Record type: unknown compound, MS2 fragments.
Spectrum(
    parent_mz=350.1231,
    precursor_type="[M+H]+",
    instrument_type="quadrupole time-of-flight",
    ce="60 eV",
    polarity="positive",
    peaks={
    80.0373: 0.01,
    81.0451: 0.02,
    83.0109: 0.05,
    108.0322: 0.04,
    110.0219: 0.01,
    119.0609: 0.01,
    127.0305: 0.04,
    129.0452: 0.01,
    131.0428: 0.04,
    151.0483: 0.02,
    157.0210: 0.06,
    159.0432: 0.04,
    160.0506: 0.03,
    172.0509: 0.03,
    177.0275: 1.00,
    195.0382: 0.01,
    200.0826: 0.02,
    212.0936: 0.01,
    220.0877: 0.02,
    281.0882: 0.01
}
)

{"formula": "C16H14F3N5O", "smiles": "O=C(Nc1nc2ccccc2n1C1CC1)c1ccn(CC(F)(F)F)n1"}
